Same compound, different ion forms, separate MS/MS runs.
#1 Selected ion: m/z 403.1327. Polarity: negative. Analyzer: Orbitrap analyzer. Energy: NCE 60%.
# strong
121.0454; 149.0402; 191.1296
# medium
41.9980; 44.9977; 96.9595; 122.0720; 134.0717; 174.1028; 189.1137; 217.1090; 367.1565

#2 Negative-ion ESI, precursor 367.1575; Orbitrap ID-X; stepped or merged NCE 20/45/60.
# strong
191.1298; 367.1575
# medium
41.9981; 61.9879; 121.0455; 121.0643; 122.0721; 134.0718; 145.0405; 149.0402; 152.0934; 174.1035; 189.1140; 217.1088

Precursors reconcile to 368.1633 from 403.1327 as [M+Cl]-, 368.1648 from 367.1575 as [M-H]-.
What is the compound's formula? C20H21FN4O2
Fragmentation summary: from the [M-H]- precursor, 217.1088 C11H13N4O-, 191.1298 C10H15N4-, 189.1140 C10H13N4-, 122.0721 C6H8N3-, 121.0455 C8H6F-
Proposed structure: c1(C2CCCN(C(=O)c3oc4ccc(F)cc4c3C)C2)n[nH]c(C2CC2)n1
